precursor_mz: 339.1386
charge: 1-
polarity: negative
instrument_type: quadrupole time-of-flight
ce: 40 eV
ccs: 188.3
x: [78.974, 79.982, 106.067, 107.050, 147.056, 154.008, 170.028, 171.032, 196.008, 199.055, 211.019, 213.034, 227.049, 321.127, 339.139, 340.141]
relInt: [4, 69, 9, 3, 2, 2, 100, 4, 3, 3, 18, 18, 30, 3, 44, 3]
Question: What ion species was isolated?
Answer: [M-H]-
Question: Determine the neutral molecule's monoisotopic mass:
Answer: 340.1457
Question: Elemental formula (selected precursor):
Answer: C16H23N2O4S-
Question: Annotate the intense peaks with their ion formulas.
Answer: 227.049 C9H11N2O3S-, 213.034 C8H9N2O3S-, 170.028 C7H8NO2S-, 106.067 C7H8N-, 79.982 H2NO2S-
Question: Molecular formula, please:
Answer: C16H24N2O4S
Question: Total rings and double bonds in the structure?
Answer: 6
Question: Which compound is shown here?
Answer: N-[(1-hydroxycycloheptyl)methyl]-2-methyl-3-sulfamoylbenzamide
Question: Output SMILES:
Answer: Cc1c(C(=O)NCC2(O)CCCCCC2)cccc1S(N)(=O)=O
